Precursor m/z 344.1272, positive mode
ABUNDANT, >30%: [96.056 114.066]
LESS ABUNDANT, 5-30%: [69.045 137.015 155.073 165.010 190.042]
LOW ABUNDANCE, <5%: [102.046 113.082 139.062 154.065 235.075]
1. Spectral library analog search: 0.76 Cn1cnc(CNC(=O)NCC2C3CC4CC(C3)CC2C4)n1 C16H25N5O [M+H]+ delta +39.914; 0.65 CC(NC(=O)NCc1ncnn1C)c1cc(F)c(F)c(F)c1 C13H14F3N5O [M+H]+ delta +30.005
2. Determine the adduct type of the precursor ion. [M+H]+
3. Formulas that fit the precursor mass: C17H18ClN5O (-0.2 ppm), C9H19ClF5N5O (+0.3 ppm), C13H23ClFNO6 (+0.4 ppm), C12H23FNO7P (+0.9 ppm), C13H24F2NO3PS (+4.9 ppm); 34 CHNOPSFCl formulas within 5 ppm
4. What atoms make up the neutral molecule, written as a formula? C17H18ClN5O
5. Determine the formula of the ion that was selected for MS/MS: C17H19ClN5O+
6. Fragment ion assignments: 165.010 C9H6ClO+; 137.015 C8H6Cl+; 96.056 C4H6N3+
7. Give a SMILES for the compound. Cn1cnc(CNC(=O)CC(c2ccc(Cl)cc2)n2cccc2)n1
8. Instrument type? Orbitrap ID-X
9. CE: NCE 60%
